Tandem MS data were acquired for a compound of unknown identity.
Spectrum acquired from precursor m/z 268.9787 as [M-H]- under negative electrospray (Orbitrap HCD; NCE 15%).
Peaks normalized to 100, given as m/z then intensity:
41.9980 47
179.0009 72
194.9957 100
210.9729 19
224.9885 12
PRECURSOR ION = C10H6ClN2O3S-
FORMULA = C10H7ClN2O3S
RDBE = 8
SMILES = O=C(O)CSc1nnc(-c2ccc(Cl)cc2)o1
